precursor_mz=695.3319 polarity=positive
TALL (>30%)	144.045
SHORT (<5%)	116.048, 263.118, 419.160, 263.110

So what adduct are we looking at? [2M+H]+. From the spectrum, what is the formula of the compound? C21H21N3O2. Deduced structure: O=C(NC(Cc1ccccc1)C(=O)NC1CC1)c1ccc2cc[nH]c2c1. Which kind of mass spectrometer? Bruker timsTOF Pro 2. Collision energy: 60 eV. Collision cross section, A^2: 264.0.
